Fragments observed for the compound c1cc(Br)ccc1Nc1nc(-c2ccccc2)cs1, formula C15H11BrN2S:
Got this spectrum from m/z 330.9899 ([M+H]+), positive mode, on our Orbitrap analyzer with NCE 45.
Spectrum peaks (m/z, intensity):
M/Z           norm. int.    assignment
=========================================
91.054        8
135.026       13
149.029       30
150.025       11
150.037       12
251.064       100           C15H11N2S+
252.072       69            C15H12N2S+
330.990       28            C15H12BrN2S+
